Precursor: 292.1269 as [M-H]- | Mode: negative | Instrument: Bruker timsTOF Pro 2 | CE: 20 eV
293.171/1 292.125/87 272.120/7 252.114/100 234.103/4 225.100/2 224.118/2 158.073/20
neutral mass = 293.1340
candidate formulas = C15H17F2N3O (+0.7 ppm), C12H24ClN3OS (+4.5 ppm), C8H20N7O3P (-8.0 ppm), C9H20ClN7O2 (-8.6 ppm), C14H25Cl2NO (+9.7 ppm); 20 CHNOPSFCl formulas within 10 ppm
formula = C15H17F2N3O
precursor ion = C15H16F2N3O-
fragments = 272.120 C15H15FN3O-; 252.114 C15H14N3O-; 158.073 C9H8N3-
smiles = Cc1ccc2ncnc(NC3CCCC(F)(F)C3O)c2c1
